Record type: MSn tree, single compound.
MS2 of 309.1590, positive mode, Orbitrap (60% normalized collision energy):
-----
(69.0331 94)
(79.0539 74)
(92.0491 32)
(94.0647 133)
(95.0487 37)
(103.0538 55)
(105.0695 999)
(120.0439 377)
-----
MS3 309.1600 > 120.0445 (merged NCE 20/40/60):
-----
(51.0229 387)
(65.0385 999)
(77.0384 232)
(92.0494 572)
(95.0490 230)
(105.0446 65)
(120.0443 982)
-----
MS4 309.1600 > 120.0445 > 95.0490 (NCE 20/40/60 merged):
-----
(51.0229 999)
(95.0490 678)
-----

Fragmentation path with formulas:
C19H21N2O2+ -(C12H15NO)-> C7H6NO+
What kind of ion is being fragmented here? [M+H]+
Proposed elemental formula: C19H20N2O2
Enter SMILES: CC(NC(=O)c1ccc(NC(=O)C2CC2)cc1)c1ccccc1
